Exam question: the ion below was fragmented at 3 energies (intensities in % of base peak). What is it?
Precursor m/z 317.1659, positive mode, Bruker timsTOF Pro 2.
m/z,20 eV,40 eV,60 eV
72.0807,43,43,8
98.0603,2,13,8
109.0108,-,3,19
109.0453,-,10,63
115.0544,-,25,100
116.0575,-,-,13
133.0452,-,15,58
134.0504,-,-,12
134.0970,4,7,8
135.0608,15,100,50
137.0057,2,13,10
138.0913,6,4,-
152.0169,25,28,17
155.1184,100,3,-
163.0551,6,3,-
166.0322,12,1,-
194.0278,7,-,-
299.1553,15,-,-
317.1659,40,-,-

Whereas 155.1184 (C8H15N2O+) is the most intense fragment under gentle conditions, 115.0544 (C9H7+) prevails under harsh ones.
Which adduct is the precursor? [M+H]+
Can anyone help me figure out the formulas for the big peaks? 299.1553 C18H20FN2O+; 155.1184 C8H15N2O+; 135.0608 C9H8F+; 133.0452 C9H6F+; 115.0544 C9H7+; 109.0453 C7H6F+; 98.0603 C5H8NO+; 72.0807 C4H10N+
Formula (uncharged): C18H21FN2O2
In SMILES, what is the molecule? O=C(CC=Cc1cccc(F)c1)NCC1CC(=O)N(C2CC2)C1
Identity: N-[(1-cyclopropyl-5-oxopyrrolidin-3-yl)methyl]-4-(3-fluorophenyl)but-3-enamide
